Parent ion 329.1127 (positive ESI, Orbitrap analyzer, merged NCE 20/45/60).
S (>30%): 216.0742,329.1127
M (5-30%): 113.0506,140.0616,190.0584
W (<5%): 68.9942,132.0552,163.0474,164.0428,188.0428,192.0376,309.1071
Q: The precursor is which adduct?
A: [M+H]+
Q: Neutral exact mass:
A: 328.1060
Q: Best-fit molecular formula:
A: C13H12F4N6
Q: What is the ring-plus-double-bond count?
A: 9
Q: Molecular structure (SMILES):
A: Fc1cncnc1N1CCN(c2ccc(C(F)(F)F)nn2)CC1
